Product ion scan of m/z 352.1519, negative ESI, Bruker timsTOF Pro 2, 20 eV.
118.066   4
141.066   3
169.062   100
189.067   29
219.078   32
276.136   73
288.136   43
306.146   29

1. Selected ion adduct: [M+HCOO]-
2. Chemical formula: C15H21N3O4
3. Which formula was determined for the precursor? C16H22N3O6-
4. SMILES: c1cccc(C(CO)NC(=O)NCC(=O)N2CCOCC2)c1
5. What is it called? 1-[(1S)-2-hydroxy-1-phenylethyl]-3-[2-(morpholin-4-yl)-2-oxoethyl]urea
